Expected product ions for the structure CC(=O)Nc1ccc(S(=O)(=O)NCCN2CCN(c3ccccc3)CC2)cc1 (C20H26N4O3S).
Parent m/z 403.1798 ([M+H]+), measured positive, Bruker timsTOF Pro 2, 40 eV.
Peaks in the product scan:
intermediate, 5-30%: 120.081 [C8H10N+], 241.065, 108.045, 104.050 [C7H6N+], 163.123 [C10H15N2+], 284.107, 70.065 [C4H8N+], 150.056
dominant, above 30% of base peak: 175.124 [C11H15N2+], 132.081 [C9H10N+], 198.023 [C8H8NO3S+], 84.081 [C5H10N+], 189.139 [C12H17N2+], 160.100 [C10H12N2+], 134.060 [C8H8NO+], 403.181 [C20H27N4O3S+]
